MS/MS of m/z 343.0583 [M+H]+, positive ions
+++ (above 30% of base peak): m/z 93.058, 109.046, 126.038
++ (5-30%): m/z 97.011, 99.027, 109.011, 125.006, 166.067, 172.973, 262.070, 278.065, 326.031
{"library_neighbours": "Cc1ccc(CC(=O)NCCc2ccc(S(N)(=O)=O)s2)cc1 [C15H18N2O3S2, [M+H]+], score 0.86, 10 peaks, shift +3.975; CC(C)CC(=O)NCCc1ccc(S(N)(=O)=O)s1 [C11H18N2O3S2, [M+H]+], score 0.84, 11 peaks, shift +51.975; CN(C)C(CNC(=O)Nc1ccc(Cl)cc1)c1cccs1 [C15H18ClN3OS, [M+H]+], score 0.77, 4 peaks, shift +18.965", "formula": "C14H15FN2O3S2", "fragments": "326.031 C14H13FNO3S2+, 262.070 C14H13FNOS+, 109.046 C7H6F+", "neutral_losses": "H3N (ammonia) to 326.031", "diagnostic_ions": "109.046 = fluorobenzyl", "smiles": "NS(=O)(=O)c1ccc(CCNC(=O)Cc2cccc(F)c2)s1", "instrument": "Bruker timsTOF Pro 2", "collision_energy": "20/40/60 eV combined", "ccs": "171.7"}
